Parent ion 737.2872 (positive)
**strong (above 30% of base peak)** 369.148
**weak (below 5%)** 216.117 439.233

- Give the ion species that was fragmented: [2M+H]+
- Exact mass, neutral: 368.1404
- What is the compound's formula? C20H21ClN4O
- MS2 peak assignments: 369.148 C20H22ClN4O+
- Output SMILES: O=C(Cc1c[nH]c2ncccc12)N1CCCN(c2ccccc2Cl)CC1
- MS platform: Bruker timsTOF Pro 2
- Which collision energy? 40 eV
- Collision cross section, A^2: 259.8
